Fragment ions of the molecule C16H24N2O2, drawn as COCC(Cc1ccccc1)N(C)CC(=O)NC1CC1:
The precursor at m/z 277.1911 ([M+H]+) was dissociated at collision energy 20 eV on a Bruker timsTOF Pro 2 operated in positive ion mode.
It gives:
91.055 | 9; 117.071 | 19; 129.103 | 6; 160.113 | 8; 192.139 | 100; 245.166 | 8
277.192 | 44
